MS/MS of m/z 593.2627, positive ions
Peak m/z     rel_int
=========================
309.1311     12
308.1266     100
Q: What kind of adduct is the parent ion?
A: [2M+Na]+
Q: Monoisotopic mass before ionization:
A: 285.1365
Q: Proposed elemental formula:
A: C17H19NO3
Q: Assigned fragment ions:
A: 308.1266 C17H19NNaO3+
Q: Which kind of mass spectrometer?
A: Bruker timsTOF Pro 2
Q: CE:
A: 20 eV
Q: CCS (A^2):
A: 260.0
